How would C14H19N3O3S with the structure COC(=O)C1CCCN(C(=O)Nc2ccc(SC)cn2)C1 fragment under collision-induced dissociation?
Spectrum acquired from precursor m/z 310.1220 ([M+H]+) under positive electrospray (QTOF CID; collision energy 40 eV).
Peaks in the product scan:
70.0664; 0.02 "C4H8N+" | 84.0817; 0.18 "C5H10N+" | 97.0113; 0.10 | 112.0763; 0.11 "C6H10NO+" | 115.0760; 0.04 "C6H11O2+" | 124.0220; 0.21 "C6H6NS+" | 142.0868; 0.16 "C7H12NO2+" | 144.1025; 0.10 "C7H14NO2+" | 152.0049; 0.04 "C6H4N2OS+" | 167.0282; 1.00 "C7H7N2OS+"
Collision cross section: 170.9
